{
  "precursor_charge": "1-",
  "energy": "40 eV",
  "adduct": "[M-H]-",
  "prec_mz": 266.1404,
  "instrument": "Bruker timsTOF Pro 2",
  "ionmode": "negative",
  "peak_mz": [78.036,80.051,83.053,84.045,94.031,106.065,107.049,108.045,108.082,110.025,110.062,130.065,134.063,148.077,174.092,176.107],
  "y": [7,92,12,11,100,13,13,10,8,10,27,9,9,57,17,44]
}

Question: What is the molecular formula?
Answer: C14H21NO4
Question: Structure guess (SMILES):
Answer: C1(C(=O)NC2CC(OCC)C23CCC3)CC1C(=O)O
